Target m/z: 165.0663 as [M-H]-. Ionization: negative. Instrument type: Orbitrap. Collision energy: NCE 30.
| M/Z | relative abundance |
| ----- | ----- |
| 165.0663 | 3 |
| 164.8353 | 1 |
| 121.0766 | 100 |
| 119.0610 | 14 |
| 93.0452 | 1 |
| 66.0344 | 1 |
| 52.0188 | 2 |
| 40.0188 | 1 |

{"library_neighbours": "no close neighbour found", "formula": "C8H10N2O2", "fragments": "121.0766 C7H9N2-, 119.0610 C7H7N2-", "smiles": "c12c(C(=O)O)n[nH]c1CCCC2", "name": "4,5,6,7-Tetrahydro-1H-indazole-3-carboxylic acid"}
